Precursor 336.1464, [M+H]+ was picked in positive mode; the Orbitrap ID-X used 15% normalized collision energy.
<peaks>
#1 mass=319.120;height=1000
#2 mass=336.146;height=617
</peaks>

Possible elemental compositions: C18H17N5O2 (+2.7 ppm), C10H21F4N5OS (-3.5 ppm), C18H25NOS2 (+4.1 ppm); 25 CHNOPSFCl formulas within 5 ppm. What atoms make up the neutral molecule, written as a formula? C18H17N5O2. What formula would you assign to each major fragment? 319.120 C18H15N4O2+. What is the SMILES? Cc1ccc(O)cc1Nc1ccnc(Nc2cccc(C(N)=O)c2)n1. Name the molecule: Lck inhibitor 2.
